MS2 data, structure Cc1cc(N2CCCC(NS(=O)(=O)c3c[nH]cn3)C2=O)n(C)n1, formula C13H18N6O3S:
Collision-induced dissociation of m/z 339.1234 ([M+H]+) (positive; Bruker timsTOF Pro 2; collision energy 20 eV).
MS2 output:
43.016; 6 | 97.103; 6 | 115.981; 6 | 207.125; 100 | 225.025; 6 | 225.062; 4 | 283.154; 6 | 339.122; 51
CCS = 169.8
